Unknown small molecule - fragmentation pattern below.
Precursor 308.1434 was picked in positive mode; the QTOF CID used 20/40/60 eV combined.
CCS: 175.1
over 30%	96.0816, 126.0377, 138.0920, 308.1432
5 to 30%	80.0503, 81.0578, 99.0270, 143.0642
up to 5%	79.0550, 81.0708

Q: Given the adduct [M+H]+, what is the neutral mass? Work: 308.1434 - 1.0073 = 307.1361 Da.
Elemental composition C15H21N3O2S (+2.2 ppm, RDBE 7), picked from 30 formulas within 10 ppm.
Assigned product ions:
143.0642 C6H11N2S+, loss of C9H11NO2
138.0920 C8H12NO+, loss of C7H10N2OS
126.0377 C6H8NS+, loss of C9H14N2O2
96.0816 C6H10N+, loss of C9H12N2O2S
80.0503 C5H6N+, loss of C10H16N2O2S
Cleaved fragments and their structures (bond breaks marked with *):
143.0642 *NCc1ncc(CC)s1
138.0920 *C(C)(C)c1c(C)noc1C
126.0377 *Cc1ncc(CC)s1
Matched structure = 2-(3,5-dimethyl-1,2-oxazol-4-yl)-N-[(5-ethyl-1,3-thiazol-2-yl)methyl]-2-methylpropanamide, C15H21N3O2S, C(NC(=O)C(C)(C)c1c(C)noc1C)c1ncc(CC)s1
